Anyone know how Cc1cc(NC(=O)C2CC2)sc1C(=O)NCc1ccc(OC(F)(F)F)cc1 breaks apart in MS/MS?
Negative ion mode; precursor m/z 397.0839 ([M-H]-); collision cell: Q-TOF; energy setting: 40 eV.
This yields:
111.015 [27] [C5H5NS-] 180.048 [100] 288.031 [7] 295.068 [2] 328.049 [6] 397.084 [12] [C18H16F3N2O3S-]
